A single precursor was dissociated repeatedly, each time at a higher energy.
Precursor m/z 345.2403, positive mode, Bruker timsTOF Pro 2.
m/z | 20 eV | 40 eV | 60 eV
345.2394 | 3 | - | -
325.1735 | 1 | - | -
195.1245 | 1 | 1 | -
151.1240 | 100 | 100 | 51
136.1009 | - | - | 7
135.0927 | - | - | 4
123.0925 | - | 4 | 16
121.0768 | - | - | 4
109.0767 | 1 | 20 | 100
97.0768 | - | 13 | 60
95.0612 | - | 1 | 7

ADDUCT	[M+H]+
FORMULA	C18H28N6O
SMILES	COc1cncc(N2CCN(Cc3cn(C)nc3C(C)(C)C)CC2)n1
